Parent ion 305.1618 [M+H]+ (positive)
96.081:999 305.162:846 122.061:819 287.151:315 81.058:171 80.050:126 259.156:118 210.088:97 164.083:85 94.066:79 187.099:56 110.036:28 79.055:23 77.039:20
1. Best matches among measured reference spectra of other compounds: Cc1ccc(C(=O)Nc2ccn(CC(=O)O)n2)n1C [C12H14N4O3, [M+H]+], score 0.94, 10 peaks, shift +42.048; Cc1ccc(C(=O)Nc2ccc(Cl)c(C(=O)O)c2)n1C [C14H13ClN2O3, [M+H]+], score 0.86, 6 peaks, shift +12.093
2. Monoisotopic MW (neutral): 304.1535
3. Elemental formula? C15H20N4O3
4. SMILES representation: CCCC(C(=O)O)n1ccc(NC(=O)c2ccc(C)n2C)n1
5. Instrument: Bruker timsTOF Pro 2
6. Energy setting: stepped 20/40/60 eV
7. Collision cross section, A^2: 175.5
